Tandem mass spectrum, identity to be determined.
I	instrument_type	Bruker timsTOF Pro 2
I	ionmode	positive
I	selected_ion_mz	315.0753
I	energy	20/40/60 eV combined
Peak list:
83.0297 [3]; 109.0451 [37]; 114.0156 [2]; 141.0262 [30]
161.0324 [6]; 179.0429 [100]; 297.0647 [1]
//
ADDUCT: [M+H]+
NEUTRAL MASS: 314.0678
FORMULA: C14H10F4N2O2
SMILES: O=C(Cc1ccc(F)cc1)Nc1cc(C(F)(F)F)c[nH]c1=O
